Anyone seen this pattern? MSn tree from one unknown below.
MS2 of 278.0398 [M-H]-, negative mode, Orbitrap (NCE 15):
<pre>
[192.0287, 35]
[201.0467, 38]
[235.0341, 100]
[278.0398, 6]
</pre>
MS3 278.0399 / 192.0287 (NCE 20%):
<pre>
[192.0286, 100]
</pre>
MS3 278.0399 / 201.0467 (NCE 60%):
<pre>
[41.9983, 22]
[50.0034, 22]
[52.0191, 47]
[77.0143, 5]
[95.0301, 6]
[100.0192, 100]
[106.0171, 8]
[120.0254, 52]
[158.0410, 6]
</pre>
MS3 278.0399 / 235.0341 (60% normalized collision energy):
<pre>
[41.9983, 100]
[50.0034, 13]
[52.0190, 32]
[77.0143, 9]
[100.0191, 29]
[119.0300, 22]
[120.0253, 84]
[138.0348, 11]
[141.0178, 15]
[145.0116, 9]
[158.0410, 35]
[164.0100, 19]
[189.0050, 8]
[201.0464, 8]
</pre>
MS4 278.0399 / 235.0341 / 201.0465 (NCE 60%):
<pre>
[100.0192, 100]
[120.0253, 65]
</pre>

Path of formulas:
C12H9FN3O2S-, minus C2H2N2O2 gives C10H7FNS-
C12H9FN3O2S-, minus CHNO gives C11H8FN2OS-, minus H2S gives C11H6FN2O-
Formula: C12H10FN3O2S
Smiles: NC(=O)Nc1sc(-c2ccc(F)cc2)cc1C(N)=O
Name: TPCA-1
